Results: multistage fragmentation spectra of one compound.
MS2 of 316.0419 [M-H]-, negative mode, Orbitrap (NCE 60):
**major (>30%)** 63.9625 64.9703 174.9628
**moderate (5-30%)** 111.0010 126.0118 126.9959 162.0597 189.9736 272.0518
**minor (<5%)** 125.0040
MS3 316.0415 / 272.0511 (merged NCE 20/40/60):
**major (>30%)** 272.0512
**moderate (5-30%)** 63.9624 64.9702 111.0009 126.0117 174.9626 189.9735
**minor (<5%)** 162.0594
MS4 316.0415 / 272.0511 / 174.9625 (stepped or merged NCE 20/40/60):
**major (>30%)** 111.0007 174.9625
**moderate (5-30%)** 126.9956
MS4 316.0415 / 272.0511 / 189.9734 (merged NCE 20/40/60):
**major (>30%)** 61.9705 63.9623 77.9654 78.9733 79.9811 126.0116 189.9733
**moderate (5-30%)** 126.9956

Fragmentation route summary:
C13H15ClNO4S-, minus CO2 gives C12H15ClNO2S-, minus C6H11N gives C6H4ClO2S-
C13H15ClNO4S-, minus CO2 gives C12H15ClNO2S-, minus C6H10 gives C6H5ClNO2S-
FORMULA	C13H16ClNO4S
SMILES	O=C(O)CC1CCCCN1S(=O)(=O)c1ccc(Cl)cc1
